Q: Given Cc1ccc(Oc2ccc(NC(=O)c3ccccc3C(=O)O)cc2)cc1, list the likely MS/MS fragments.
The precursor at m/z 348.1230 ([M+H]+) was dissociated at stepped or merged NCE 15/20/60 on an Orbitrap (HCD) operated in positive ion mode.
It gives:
+++ [> 30 %]: 93.0570,149.0231,200.1068
++ [5–30 %]: 79.0538,107.0488,108.0442,121.0280,330.1122
